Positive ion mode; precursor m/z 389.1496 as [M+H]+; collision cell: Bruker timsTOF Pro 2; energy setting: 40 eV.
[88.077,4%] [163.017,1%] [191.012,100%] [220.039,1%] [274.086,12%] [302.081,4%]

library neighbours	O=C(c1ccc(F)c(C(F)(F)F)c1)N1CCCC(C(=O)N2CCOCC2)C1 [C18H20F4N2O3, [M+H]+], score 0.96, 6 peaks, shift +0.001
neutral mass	388.1410
candidate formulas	C13H29N2O7PS (-2.5 ppm), C18H20F4N2O3 (+3.4 ppm), C17H22F2N2O6 (-5.8 ppm), C12H28N4O6S2 (-7.0 ppm); 124 CHNOPSFCl formulas within 10 ppm
formula	C18H20F4N2O3
fragments	302.081 C14H12F4NO2+; 88.077 C4H10NO+
smiles	O=C(c1cc(C(F)(F)F)ccc1F)N1CCCC(C(=O)N2CCOCC2)C1
name	4-{1-[2-fluoro-5-(trifluoromethyl)benzoyl]piperidine-3-carbonyl}morpholine
